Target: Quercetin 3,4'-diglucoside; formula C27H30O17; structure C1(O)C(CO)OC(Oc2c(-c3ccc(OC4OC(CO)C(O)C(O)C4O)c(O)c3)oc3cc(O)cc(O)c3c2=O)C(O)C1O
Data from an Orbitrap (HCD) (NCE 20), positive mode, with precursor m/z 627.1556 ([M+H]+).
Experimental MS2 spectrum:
BEGIN PEAKS
303.0498,100
465.1022,37
145.0493,5
85.0281,5
127.0387,3
END PEAKS
